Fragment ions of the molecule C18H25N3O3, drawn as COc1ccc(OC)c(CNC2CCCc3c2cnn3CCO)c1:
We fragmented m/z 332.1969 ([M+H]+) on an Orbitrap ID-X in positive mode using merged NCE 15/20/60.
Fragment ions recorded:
strong (>30%): 165.102 [C9H13N2O+]
medium (5-30%): 94.065 121.076 [C7H9N2+] 147.092 [C9H11N2+]
weak (<5%): 45.033 [C2H5O+]
